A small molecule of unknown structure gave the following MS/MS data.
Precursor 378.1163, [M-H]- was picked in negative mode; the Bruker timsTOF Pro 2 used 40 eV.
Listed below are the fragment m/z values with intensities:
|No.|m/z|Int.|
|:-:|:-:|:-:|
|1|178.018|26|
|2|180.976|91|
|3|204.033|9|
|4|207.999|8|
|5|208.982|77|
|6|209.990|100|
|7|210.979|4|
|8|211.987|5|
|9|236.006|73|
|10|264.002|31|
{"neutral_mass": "379.1234", "precursor_ion": "C17H21ClN5OS-", "fragments": "264.002 C11H7ClN3OS-, 236.006 C10H7ClN3S-, 209.990 C8H5ClN3S-, 178.018 C8H5ClN3-", "formula": "C17H22ClN5OS", "rdbe": "9", "groups": "amide, tertiary amine, thioether, benzene ring, piperazine, aryl chloride", "smiles": "CCN1CCN(C(=O)C(C)Sc2nnc(-c3ccc(Cl)cc3)[nH]2)CC1"}
